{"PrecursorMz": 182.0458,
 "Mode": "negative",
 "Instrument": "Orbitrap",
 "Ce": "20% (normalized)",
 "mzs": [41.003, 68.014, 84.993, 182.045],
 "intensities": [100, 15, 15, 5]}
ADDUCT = [M-H]-
CANDIDATE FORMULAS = C8H9NO4 (-0.4 ppm), C6H11F2NOS (+0.7 ppm)
FORMULA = C8H9NO4
FRAGMENTS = 68.014 C3H2NO-, 41.003 C2HO-
GROUPS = carboxylic acid
SMILES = CC1(c2nocc2C(=O)O)COC1
